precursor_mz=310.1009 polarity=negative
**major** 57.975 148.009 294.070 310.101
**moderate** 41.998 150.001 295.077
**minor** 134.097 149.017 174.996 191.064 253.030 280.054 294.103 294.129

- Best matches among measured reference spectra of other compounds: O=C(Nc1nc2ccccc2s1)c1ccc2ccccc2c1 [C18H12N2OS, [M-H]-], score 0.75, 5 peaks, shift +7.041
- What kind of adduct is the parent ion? [M-H]-
- Which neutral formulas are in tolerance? C6H17ClF3N7O2 (-0.8 ppm), C19H18ClNO (+1.6 ppm), C10H19F5NO2P (+2.6 ppm), C9H18F5N3OS (-2.9 ppm), C17H17N3OS (-3.4 ppm); 22 CHNOPSFCl formulas within 5 ppm
- MolecularFormula: C17H17N3OS
- Can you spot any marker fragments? 41.998 = cyanate
- What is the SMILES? CC(C)(C)c1cc(C(=O)Nc2nc3ccccc3s2)ccn1
- Instrument: Orbitrap ID-X
- Energy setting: NCE 60
